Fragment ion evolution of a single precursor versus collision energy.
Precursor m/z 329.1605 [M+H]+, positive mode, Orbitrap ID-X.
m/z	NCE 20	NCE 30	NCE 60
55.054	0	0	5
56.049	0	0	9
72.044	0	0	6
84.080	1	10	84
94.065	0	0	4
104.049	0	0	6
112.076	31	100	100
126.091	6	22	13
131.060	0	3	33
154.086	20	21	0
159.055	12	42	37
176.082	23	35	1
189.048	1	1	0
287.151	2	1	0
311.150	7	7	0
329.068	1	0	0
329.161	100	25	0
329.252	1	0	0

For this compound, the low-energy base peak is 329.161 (C17H21N4O3+) and the high-energy base peak is 112.076 (C6H10NO+).
Q: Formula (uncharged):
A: C17H20N4O3
Q: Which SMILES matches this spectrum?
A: CC(=O)N1CCC(C(=O)NCc2nccnc2-c2ccco2)CC1
